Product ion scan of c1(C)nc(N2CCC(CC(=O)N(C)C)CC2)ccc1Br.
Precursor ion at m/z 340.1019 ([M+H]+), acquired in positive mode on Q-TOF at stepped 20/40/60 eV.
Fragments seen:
# m/z, rel. int., label
72.0450, 0.15, C3H6NO+
83.0499, 0.05, C5H7O+
154.1231, 0.13, C9H16NO+
169.9603, 0.10, C6H5BrN+
185.9791, 0.13, C6H7BrN2+
198.9868, 0.13, C7H8BrN2+
251.0181, 0.64, C11H12BrN2+
253.0196, 0.06, 
295.0442, 0.37, C13H16BrN2O+
340.1021, 1.00, C15H23BrN3O+
